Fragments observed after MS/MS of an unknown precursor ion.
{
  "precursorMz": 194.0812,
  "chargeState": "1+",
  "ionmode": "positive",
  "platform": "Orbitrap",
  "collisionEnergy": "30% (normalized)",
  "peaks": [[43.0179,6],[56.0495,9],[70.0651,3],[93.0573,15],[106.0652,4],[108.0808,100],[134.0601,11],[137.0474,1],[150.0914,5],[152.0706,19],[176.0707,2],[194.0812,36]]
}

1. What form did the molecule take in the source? [M+H]+
2. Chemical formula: C10H11NO3
3. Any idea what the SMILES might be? c1cc(N(C)C(C)=O)ccc1C(=O)O
